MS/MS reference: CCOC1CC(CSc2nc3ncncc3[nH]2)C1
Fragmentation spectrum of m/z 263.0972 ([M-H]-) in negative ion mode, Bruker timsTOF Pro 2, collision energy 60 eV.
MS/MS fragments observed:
151.008 189
150.000 831
148.992 446
122.989 999
121.981 127
119.036 278
117.020 140
95.979 637
92.025 203
90.010 118
Collision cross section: 166.1
